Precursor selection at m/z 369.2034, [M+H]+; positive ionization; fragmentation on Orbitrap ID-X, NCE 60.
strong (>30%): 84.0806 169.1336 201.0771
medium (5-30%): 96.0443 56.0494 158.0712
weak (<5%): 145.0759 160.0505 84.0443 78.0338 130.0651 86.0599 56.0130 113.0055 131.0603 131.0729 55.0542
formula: C19H24N6O2
smiles: C1CCN(C2CCCN(C(=O)Nc3cc(C)nn3-c3ccccn3)C2)C1=O
